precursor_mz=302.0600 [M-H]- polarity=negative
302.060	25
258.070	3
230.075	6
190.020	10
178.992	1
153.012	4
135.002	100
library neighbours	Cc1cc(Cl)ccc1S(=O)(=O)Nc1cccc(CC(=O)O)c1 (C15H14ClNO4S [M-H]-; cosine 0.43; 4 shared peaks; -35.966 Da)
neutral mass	303.0678
candidate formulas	C13H15ClFNO4 (-0.3 ppm), C15H6FN7 (+1.3 ppm), C14H13N3O3S (-1.6 ppm), C11H11F2N3O5 (+2.0 ppm), C22H9NO (-3.8 ppm); 28 CHNOPSFCl formulas within 5 ppm
formula	C14H13N3O3S
fragments	258.070 C13H12N3OS-, 230.075 C12H12N3S-, 190.020 C9H6N2OS-, 135.002 C6H3N2S-
rdbe	10
groups	carboxylic acid; amide; pyrrolidine; thiophene; pyrimidine
smiles	O=C(O)C1CC2CCC1N2C(=O)c1ncnc2ccsc12
instrument	Orbitrap ID-X
collision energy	NCE 30%
